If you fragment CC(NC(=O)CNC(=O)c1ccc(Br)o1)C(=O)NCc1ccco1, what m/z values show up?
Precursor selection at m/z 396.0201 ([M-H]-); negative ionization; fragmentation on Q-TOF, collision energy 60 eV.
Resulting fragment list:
strong (>30%): 78.919 [Br-]
medium (5-30%): 87.057 [C3H7N2O-] 96.046 [C5H6NO-] 97.041 [C4H5N2O-] 99.019 [C3H3N2O2-] 127.050 [C5H7N2O2-] 167.083 [C8H11N2O2-]
weak (<5%): 127.054
Ion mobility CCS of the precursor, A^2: 181.9
